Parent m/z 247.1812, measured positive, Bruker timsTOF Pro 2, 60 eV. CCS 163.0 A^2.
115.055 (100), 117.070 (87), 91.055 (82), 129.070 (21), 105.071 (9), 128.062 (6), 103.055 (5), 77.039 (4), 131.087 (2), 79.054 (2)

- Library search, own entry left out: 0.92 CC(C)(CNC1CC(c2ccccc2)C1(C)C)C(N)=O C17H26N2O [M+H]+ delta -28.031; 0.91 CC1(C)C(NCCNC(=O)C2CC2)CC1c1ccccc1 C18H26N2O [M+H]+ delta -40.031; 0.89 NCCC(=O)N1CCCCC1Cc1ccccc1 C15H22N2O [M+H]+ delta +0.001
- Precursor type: [M+H]+
- What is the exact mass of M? 246.1732
- Which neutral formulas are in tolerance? C12H23FN2O2 (-1.8 ppm), C15H22N2O (+2.9 ppm), C14H27ClO (-4.5 ppm); 5 CHNOPSFCl formulas within 10 ppm
- What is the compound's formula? C15H22N2O
- Identify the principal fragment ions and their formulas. 129.070 C10H9+; 117.070 C9H9+; 115.055 C9H7+; 105.071 C8H9+; 91.055 C7H7+
- Class-specific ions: 91.055 = benzyl/tropylium; 77.039 = phenyl
- Substructure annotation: amide; primary amine; benzene ring
- Identify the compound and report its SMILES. CCCC1c2ccccc2CCN1C(=O)CCN
